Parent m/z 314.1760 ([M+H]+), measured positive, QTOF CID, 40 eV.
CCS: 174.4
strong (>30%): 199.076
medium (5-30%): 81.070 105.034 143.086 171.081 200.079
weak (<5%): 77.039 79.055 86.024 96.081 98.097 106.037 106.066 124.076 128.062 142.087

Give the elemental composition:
C19H23NO3
Key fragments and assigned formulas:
199.076 C13H11O2+, 171.081 C12H11O+, 143.086 C11H11+, 105.034 C7H5O+, 98.097 C6H12N+, 81.070 C6H9+
Any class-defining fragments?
77.039 = phenyl
Resolved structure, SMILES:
C1(O)CN(C(=O)c2c(-c3ccccc3)oc(C)c2C)CC1(C)C
